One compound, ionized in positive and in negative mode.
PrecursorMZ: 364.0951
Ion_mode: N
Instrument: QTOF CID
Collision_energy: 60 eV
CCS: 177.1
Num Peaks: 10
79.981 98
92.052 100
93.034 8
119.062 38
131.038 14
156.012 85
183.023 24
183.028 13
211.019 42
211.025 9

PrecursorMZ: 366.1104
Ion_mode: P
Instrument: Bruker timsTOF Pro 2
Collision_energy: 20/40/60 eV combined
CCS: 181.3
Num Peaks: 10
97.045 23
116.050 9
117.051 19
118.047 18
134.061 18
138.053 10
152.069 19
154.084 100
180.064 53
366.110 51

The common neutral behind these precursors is 365.1024 from 364.0951 as [M-H]-; 365.1031 from 366.1104 as [M+H]+.
What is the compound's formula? C14H18F3N3O3S. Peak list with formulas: from the [M+H]+ precursor, 180.064 C7H9F3NO+, 154.084 C6H11F3N+, 152.069 C6H9F3N+, 117.051 C6H7F2+, 97.045 C6H6F+. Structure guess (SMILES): NS(=O)(=O)c1cccc(CNC(=O)N2CCC(C(F)(F)F)CC2)c1.
